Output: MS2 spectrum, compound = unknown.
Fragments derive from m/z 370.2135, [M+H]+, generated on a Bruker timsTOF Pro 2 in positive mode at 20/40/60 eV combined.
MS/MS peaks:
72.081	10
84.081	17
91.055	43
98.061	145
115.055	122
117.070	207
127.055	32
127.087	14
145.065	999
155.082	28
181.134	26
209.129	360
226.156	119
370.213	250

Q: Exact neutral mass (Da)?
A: 369.2052
Q: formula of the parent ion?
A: C21H28N3O3+
Q: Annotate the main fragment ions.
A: 226.156 C11H20N3O2+; 209.129 C11H17N2O2+; 145.065 C10H9O+; 127.055 C10H7+; 117.070 C9H9+; 115.055 C9H7+; 98.061 C5H8NO+; 91.055 C7H7+
Q: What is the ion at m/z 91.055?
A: C7H7+
Q: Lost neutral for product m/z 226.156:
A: C10H8O
Q: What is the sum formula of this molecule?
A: C21H27N3O3
Q: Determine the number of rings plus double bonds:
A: 10
Q: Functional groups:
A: amide, urea, benzene ring, piperidine, pyrrolidine, furan
Q: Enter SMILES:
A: CC(NC(=O)C1CCCN(C(=O)N2CCCC2)C1)c1cc2ccccc2o1
